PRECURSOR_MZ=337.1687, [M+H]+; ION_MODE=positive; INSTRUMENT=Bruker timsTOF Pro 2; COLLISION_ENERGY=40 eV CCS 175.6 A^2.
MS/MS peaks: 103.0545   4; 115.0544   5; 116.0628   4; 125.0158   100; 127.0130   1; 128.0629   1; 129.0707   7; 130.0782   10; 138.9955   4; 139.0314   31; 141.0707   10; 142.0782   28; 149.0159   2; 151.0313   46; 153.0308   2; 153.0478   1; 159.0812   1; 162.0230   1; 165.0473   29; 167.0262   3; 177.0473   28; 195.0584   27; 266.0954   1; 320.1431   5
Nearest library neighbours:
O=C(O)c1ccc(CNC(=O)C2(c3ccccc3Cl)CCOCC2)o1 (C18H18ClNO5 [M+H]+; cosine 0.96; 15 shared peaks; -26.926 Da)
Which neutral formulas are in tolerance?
C14H26FN2O4P (0.0 ppm), C11H25ClN8S (+0.8 ppm), C18H25ClN2O2 (+2.9 ppm), C16H21FN4O3 (+4.9 ppm), C13H23ClF2N6 (-7.9 ppm); 43 CHNOPSFCl formulas within 10 ppm
Chemical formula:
C18H25ClN2O2
Any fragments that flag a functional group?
125.0158 = chlorobenzyl
Name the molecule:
1-[4-(2-chlorophenyl)oxane-4-carbonyl]-3,3-dimethylpiperazine
Tentative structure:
CC1(C)CN(C(=O)C2(c3ccccc3Cl)CCOCC2)CCN1
